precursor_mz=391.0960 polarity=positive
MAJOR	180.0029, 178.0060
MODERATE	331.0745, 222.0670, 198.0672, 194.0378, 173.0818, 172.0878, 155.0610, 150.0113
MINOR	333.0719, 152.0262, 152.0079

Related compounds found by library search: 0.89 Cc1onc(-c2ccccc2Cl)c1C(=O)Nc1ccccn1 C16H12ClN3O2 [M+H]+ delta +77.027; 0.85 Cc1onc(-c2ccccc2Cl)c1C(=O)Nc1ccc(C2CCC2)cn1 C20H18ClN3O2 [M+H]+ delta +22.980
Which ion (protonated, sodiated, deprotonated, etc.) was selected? [M+H]+
Predicted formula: C21H15ClN4O2
What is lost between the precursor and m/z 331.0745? C2H4O2
Predicted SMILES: Cc1onc(-c2ccccc2Cl)c1C(=O)Nc1ccc(-c2ccccn2)cn1
MS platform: Bruker timsTOF Pro 2
Energy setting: 40 eV
CCS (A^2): 191.2
